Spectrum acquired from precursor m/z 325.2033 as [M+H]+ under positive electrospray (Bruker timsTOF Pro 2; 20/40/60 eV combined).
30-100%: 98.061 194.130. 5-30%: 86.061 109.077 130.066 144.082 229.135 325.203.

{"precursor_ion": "C19H25N4O+", "formula": "C19H24N4O", "groups": "tertiary amine; benzene ring; indole; morpholine; pyrazole", "smiles": "n1(C)nccc1CCN1CCOCC1Cc1c[nH]c2ccccc12"}
